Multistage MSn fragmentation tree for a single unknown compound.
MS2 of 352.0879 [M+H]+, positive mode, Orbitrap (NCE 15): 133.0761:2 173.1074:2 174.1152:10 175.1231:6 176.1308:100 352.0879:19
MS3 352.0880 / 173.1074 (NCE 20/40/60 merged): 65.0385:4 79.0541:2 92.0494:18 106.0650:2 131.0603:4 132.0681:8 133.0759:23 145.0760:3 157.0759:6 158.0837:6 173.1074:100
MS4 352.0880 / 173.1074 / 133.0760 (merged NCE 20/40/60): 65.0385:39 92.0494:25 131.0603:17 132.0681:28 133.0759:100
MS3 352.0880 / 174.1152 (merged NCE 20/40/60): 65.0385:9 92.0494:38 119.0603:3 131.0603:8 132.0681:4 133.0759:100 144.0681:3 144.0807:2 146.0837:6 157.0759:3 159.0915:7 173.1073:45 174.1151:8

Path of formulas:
C16H19ClN3O2S+, minus C5H6ClNO2S gives C11H13N2+, minus C3H4 gives C8H9N2+
C16H19ClN3O2S+, minus C5H5ClNO2S gives C11H14N2+
{"formula": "C16H18ClN3O2S", "smiles": "CC1CN(C)c2ccccc2N(S(=O)(=O)c2cncc(Cl)c2)C1"}
